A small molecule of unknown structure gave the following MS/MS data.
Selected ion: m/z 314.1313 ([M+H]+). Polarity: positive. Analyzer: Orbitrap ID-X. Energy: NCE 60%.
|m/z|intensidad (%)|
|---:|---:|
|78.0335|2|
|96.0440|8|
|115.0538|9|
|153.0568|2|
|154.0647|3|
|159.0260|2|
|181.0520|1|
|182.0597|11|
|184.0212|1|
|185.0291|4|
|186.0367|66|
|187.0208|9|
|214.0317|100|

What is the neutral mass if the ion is [M+H]+? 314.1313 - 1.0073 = 313.1240 Da.
My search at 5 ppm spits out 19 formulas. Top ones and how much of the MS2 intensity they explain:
C10H16FN9S +2.2 ppm, 41%
C17H19N3OS -2.7 ppm, 100%
C11H18F3N3O4 -2.9 ppm, 87%
C9H21ClFN7S -3.7 ppm, 56%
Selected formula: C17H19N3OS (error -2.7 ppm, RDBE 10).
Annotated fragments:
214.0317 C12H8NOS+, loss of C5H12N2
186.0367 C11H8NS+, loss of C6H12N2O
185.0291 C11H7NS+, loss of C6H13N2O
96.0440 C5H6NO+, loss of C12H14N2S
Assign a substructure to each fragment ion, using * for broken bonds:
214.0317 *C(=O)c1cccnc1Sc1ccccc1
186.0367 *c1cccnc1Sc1ccccc1
185.0291 *c1cccnc1Sc1ccccc1
Formula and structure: C17H19N3OS; CN1CCN(C(=O)c2cccnc2Sc2ccccc2)CC1
